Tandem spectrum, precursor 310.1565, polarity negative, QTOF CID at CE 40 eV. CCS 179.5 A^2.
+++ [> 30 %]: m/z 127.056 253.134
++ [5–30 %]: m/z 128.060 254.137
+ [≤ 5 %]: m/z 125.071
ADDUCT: [M-H]-
FORMULA: C18H21N3O2
SMILES: CNC(=O)N1CCCC(NC(=O)c2ccc3ccccc3c2)C1
